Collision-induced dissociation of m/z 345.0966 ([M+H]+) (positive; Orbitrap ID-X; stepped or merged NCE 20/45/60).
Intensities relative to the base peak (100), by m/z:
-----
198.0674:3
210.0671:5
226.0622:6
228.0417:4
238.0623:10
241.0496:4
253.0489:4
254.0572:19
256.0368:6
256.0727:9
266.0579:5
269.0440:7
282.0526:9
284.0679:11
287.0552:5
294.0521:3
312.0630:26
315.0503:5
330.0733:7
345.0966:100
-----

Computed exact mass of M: 344.0896. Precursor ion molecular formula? C18H17O7+. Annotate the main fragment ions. 312.0630 C17H12O6+, 284.0679 C16H12O5+, 256.0727 C15H12O4+, 254.0572 C15H10O4+, 238.0623 C15H10O3+. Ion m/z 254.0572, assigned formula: C15H10O4+. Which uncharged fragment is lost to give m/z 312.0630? CH5O. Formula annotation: C18H16O7. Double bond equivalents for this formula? 11. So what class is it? Anthracenes. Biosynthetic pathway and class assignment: Polyketides; Polycyclic aromatic polyketides; Anthraquinones and anthrones. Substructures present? ketone, phenol, methoxy, benzene ring. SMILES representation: COc1cc2c(c(O)c1OC)C(=O)c1c(cc(C)c(O)c1OC)C2=O. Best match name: Obtusin.
